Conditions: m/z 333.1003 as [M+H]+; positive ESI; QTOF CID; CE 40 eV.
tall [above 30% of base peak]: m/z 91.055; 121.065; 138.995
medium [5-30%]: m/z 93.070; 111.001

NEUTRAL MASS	332.0928
PRECURSOR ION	C17H18ClN2O3+
FRAGMENTS	138.995 C7H4ClO+; 121.065 C8H9O+; 111.001 C6H4Cl+; 93.070 C7H9+; 91.055 C7H7+
DIAGNOSTIC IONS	91.055 = benzyl/tropylium
FORMULA	C17H17ClN2O3
RDBE	10
GROUPS	amide, methoxy, benzene ring, aryl chloride
SMILES	COc1ccccc1CNC(=O)CNC(=O)c1ccccc1Cl
